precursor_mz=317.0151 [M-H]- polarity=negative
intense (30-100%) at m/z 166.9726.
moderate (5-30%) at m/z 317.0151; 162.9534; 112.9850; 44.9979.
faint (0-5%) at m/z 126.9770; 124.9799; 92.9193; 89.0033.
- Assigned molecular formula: C15H11ClN2O2S
- What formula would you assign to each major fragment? 166.9726 C8H4ClS-
- Which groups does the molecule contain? amide, benzene ring, furan, thiophene, aryl chloride
- Structure, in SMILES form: CC(=NNC(=O)c1sc2ccccc2c1Cl)c1ccco1
- MS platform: Orbitrap ID-X, MSn scans merged into one pseudo-MS2
- Energy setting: NCE 20/30/40/60 merged
